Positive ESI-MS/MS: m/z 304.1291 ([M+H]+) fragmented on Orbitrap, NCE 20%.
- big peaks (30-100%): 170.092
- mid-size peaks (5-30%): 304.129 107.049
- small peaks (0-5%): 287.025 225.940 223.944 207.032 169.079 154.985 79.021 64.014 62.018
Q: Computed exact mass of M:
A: 303.1219
Q: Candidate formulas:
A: C15H17N3O4 (-0.3 ppm), C13H19F2N3OS (+0.4 ppm), C9H23Cl2N5O2 (-3.5 ppm), C10H17F4N3O3 (+4.0 ppm), C12H18FN3O5 (-4.0 ppm); 16 CHNOPSFCl formulas within 5 ppm
Q: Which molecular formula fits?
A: C15H17N3O4
Q: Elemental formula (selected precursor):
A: C15H18N3O4+
Q: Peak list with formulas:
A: 170.092 C7H12N3O2+; 107.049 C7H7O+
Q: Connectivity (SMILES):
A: O=C1NC(=O)C2(CCCN(C(=O)Cc3ccc(O)cc3)C2)N1
